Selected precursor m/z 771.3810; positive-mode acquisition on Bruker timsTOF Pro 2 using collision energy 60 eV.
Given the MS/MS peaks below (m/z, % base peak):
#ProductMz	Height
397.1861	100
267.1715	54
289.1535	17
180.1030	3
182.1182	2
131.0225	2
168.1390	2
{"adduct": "[2M+Na]+", "formula": "C19H26N4O4", "precursor_ion": "C38H52N8NaO8+", "rdbe": "9", "smiles": "O=C(CCc1nc(-c2ccco2)no1)N1CCC(CN2CCOCC2)CC1"}
